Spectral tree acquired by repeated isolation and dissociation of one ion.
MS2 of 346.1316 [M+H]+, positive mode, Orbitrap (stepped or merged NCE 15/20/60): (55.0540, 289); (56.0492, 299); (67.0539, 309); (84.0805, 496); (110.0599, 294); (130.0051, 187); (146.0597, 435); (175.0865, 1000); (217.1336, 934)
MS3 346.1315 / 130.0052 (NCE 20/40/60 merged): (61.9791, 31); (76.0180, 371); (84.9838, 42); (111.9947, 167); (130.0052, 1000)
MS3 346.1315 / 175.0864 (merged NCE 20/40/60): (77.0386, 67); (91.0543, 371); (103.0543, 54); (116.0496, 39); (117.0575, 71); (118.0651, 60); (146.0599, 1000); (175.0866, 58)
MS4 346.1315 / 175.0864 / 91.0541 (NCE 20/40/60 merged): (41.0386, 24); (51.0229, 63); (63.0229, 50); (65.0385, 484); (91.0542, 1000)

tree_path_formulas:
C18H21ClN3O2+, minus C13H16N2O gives C5H5ClNO+
C18H21ClN3O2+, minus C8H10ClNO gives C10H11N2O+, minus C3H4N2O gives C7H7+
Formula: C18H20ClN3O2
Smiles: Cc1cccc(NC(=O)N2CCC(Oc3ccc(Cl)cn3)CC2)c1
